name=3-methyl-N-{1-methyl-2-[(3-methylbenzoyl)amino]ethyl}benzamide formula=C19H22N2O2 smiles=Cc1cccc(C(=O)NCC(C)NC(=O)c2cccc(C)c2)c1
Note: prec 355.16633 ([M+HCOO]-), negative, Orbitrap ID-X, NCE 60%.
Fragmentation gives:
> 30 %: 41.99801 [CNO-]; 44.99766; 134.06042
≤ 5 %: 174.09158 [C11H12NO-]
